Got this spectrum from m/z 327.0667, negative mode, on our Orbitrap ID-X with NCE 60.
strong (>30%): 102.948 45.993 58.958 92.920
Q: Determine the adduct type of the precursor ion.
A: [M+Cl]-
Q: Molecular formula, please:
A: C15H17ClN2O2
Q: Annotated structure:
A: CC(C)(C)C(=O)C(Oc1ccc(Cl)cc1)n1ccnc1
Q: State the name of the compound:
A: Climbazole
